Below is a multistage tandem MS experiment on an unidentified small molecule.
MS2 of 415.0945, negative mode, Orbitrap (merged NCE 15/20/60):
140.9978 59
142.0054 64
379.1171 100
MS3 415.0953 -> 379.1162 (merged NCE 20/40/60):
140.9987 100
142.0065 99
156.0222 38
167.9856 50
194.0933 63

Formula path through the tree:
C17H21Cl2N4O4- -(ClH)-> C17H20ClN4O4-
{"adduct": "[M+Cl]-", "formula": "C17H21ClN4O4", "smiles": "COc1ccc(Cl)cc1NC(=O)CN1CCC2(CC1)NC(=O)N(C)C2=O"}
